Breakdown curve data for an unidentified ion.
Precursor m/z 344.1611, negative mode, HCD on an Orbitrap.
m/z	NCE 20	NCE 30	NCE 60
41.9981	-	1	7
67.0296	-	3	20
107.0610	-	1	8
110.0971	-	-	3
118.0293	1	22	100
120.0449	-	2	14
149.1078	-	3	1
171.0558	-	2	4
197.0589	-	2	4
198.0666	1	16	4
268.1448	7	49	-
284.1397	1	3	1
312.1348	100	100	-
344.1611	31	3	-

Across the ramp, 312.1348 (C17H18N3O3-) is the base peak at the low end and 118.0293 (C7H4NO-) at the high end.
adduct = [M-H]-
fragments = 312.1348 C17H18N3O3-; 268.1448 C16H18N3O-; 198.0666 C11H8N3O-; 120.0449 C7H6NO-; 118.0293 C7H4NO-; 67.0296 C3H3N2-
formula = C18H23N3O4
smiles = CCC(CC)n1nccc1C(=O)NC(C(=O)OC)c1cccc(O)c1
